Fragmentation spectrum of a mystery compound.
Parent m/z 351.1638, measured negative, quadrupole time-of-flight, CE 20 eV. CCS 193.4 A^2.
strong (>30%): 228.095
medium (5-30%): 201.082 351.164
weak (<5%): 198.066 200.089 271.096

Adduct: [M-H]-
Fragments: 228.095 C13H11FN3-, 201.082 C12H10FN2-
Formula: C20H21FN4O
Rdbe: 12
Smiles: Fc1cccc(-c2cc3c(nn2)CCN(C(=O)NC2CC=CCC2)C3)c1
